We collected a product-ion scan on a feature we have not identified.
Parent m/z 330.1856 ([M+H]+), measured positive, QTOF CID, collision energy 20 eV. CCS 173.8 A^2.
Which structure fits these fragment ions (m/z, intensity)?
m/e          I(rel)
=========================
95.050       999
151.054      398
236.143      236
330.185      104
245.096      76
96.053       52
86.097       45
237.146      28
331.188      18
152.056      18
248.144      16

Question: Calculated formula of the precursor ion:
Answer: C15H28N3O3S+
Question: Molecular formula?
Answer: C15H27N3O3S
Question: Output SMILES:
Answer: Cc1ccc(CN(CCN(C)C)S(=O)(=O)N2CCCCC2)o1
Question: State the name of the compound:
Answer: N-[2-(dimethylamino)ethyl]-N-[(5-methylfuran-2-yl)methyl]piperidine-1-sulfonamide
